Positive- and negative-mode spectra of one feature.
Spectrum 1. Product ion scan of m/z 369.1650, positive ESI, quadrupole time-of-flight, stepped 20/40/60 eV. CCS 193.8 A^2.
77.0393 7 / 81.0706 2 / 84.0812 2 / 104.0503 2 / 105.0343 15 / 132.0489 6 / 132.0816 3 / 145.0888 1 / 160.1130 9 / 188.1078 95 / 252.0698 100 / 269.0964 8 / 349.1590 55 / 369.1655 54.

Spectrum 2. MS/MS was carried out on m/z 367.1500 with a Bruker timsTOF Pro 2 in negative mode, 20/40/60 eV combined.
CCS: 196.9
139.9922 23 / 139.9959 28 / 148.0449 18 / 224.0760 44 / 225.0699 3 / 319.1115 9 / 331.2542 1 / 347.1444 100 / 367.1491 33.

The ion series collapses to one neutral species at 368.1577 from 369.1650 as [M+H]+; 368.1573 from 367.1500 as [M-H]-.
Which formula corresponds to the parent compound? C18H25FN2O3S. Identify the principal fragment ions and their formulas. from the [M-H]- precursor, 347.1444 C18H23N2O3S-; 319.1115 C16H19N2O3S-; 148.0449 C5H10NO2S-. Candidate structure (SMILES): O=C(NC1CCCCC1F)c1ccc(S(=O)(=O)N2CCCCC2)cc1.
